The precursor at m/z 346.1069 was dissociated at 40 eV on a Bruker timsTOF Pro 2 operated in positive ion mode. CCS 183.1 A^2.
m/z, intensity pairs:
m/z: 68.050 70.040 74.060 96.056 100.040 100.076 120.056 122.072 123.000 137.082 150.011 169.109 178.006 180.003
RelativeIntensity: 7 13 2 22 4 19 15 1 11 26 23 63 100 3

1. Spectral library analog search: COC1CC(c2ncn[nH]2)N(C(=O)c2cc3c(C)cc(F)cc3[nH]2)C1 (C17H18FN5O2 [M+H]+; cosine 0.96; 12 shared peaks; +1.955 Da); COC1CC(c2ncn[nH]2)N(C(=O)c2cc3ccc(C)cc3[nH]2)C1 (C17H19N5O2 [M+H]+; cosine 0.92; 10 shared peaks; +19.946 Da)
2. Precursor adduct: [M+H]+
3. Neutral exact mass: 345.0993
4. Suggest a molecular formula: C16H16ClN5O2
5. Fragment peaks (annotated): 178.006 C9H5ClNO+, 169.109 C7H13N4O+, 150.011 C8H5ClN+, 137.082 C6H9N4+, 96.056 C4H6N3+
6. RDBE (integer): 11
7. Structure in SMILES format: O=C(c1cc2ccc(Cl)cc2[nH]1)N1CC(OC)CC1c1ncn[nH]1
